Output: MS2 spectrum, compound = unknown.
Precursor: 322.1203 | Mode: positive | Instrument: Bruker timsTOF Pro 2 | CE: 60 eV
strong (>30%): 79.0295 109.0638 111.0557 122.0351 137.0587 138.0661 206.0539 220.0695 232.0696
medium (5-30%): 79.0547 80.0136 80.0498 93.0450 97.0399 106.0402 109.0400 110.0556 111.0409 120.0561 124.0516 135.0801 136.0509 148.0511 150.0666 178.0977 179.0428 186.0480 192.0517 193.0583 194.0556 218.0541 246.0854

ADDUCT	[M+H]+
FORMULA	C13H18F3N3OS
SMILES	CSCC1CCCN(c2ccc(OCC(F)(F)F)nn2)C1
